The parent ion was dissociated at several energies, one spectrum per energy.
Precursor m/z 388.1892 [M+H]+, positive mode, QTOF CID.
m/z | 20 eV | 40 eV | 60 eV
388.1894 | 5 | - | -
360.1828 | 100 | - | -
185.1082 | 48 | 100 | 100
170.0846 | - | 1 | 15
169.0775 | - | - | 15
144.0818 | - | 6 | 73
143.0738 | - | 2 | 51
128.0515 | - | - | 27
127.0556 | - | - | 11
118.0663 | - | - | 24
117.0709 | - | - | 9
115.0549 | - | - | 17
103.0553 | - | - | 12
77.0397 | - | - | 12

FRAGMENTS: 185.1082 C12H13N2+; 170.0846 C11H10N2+; 169.0775 C11H9N2+; 128.0515 C9H6N+; 118.0663 C8H8N+; 77.0397 C6H5+
FORMULA: C21H21N7O
SMILES: Cc1nn(-c2ccccc2)c(C)c1CCC(=O)Nc1cccc(-n2cnnn2)c1
